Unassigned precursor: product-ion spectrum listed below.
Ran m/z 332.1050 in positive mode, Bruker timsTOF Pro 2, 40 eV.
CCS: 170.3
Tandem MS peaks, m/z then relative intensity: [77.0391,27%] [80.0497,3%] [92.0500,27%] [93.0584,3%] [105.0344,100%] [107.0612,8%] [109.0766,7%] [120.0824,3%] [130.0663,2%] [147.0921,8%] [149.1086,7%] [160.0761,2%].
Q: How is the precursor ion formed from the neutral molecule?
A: [M+H]+
Q: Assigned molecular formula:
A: C16H17N3O3S
Q: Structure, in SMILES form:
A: O=C(c1ccccc1)N1CC(S(=O)(=O)NCc2ccccn2)C1
